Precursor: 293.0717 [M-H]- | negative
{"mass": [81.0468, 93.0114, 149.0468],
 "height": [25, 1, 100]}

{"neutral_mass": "294.0787", "candidate_formulas": "C10H8F2N8O (+0.2 ppm), C12H14N4O3S (+1.1 ppm), C8H18F3N2O2PS (+3.8 ppm); 50 CHNOPSFCl formulas within 10 ppm", "formula": "C12H14N4O3S", "precursor_ion": "C12H13N4O3S-", "groups": "ester; amide; methoxy; pyrazole; thiazole", "smiles": "CCc1nc(NC(=O)c2ccnn2C)sc1C(=O)OC", "instrument": "Bruker timsTOF Pro 2", "collision_energy": "60 eV", "ccs": "169.7"}
